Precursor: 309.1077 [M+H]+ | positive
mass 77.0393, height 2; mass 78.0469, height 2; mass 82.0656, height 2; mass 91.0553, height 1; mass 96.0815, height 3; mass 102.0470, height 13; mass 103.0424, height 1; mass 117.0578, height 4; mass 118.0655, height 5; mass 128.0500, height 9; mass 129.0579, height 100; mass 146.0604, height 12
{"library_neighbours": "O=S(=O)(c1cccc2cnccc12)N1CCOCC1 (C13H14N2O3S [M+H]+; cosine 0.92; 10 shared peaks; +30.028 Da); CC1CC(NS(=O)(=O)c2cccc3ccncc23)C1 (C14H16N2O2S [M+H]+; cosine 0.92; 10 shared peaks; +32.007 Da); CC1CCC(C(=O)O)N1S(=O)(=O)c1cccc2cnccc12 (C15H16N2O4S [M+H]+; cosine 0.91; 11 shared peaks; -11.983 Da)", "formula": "C15H17FN2O2S", "fragments": "129.0579 C9H7N+, 128.0500 C9H6N+", "groups": "sulfonamide; benzene ring; pyridine; piperidine", "smiles": "O=S(=O)(c1ccc2ncccc2c1)N1CCCC(C)(F)C1", "instrument": "Bruker timsTOF Pro 2", "collision_energy": "60 eV", "ccs": "171.0"}
